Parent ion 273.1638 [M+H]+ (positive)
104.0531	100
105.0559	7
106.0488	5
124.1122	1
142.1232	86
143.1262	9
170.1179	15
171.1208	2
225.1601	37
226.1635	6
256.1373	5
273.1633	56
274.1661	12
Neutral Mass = 272.1558
Candidate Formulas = C11H18F2N6 (+1.6 ppm), C13H24N2O2S (+2.5 ppm), C8H19F3N6O (-2.6 ppm); 11 CHNOPSFCl formulas within 10 ppm
Formula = C13H24N2O2S
Fragments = 256.1373 C13H22NO2S+, 225.1601 C12H21N2O2+, 170.1179 C9H16NO2+, 142.1232 C8H16NO+, 104.0531 C4H10NS+
Smiles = O1CCN(C(=O)C(N)CCSC)CC12CCCC2
Name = (2S)-2-amino-4-(methylsulfanyl)-1-{6-oxa-9-azaspiro[4.5]decan-9-yl}butan-1-one
Instrument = Bruker timsTOF Pro 2
Collision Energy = 20 eV
Ccs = 167.9
